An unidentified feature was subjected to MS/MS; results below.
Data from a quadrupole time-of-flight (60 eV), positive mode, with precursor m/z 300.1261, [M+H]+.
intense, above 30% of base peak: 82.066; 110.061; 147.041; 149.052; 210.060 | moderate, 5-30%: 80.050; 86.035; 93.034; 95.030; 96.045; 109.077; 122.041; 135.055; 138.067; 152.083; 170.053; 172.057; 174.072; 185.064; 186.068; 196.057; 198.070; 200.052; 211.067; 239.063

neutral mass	299.1182
precursor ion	C15H15FN5O+
fragments	239.063 C14H8FN2O+, 152.083 C7H10N3O+, 149.052 C8H6FN2+, 135.055 C7H7N2O+, 122.041 C7H5FN+
formula	C15H14FN5O
rdbe	11
groups	phenol; aniline nitrogen; nitrile; benzene ring; pyrrolidine; pyrimidine; aryl fluoride
smiles	C1CC(c2cc(O)nc(N)n2)CN1c1ccc(F)cc1C#N
